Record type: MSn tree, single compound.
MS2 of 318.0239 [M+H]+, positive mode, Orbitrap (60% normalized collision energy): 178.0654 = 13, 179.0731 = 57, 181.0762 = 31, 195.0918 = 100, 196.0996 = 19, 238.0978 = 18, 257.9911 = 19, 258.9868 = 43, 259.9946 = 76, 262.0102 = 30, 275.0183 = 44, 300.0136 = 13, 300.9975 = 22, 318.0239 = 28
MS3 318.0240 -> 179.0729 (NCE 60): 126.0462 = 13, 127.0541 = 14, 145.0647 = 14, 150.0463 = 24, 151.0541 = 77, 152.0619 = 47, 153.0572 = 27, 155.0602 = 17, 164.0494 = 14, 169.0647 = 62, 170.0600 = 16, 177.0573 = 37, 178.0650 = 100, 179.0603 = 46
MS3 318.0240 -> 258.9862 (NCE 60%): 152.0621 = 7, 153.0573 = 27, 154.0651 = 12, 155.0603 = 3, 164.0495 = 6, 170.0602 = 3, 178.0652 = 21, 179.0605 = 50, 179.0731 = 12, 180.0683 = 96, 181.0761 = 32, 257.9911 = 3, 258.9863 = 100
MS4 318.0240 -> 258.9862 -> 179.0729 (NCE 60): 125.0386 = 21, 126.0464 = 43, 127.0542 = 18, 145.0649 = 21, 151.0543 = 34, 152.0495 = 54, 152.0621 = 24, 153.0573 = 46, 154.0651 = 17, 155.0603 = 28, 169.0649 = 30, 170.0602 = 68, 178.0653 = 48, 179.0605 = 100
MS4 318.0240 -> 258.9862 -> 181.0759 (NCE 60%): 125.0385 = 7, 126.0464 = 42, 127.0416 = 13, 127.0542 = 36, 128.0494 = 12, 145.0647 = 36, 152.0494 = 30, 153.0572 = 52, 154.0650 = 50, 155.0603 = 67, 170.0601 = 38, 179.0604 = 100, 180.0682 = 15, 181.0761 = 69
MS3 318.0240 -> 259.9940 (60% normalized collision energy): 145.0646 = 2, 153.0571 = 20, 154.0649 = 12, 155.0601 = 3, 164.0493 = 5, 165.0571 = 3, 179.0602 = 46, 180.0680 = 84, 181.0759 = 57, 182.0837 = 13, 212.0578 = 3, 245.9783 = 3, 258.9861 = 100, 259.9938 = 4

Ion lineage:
C14H13BrN3O+ -(CH4BrN2O)-> C13H9N+
C14H13BrN3O+ -(C2H5NO)-> C12H8BrN2+
C14H13BrN3O+ -(C2H4NO)-> C12H9BrN2+
{"formula": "C14H12BrN3O", "smiles": "C1(=O)NCCc2cc(-c3cc(Br)cnc3N)ccc21"}
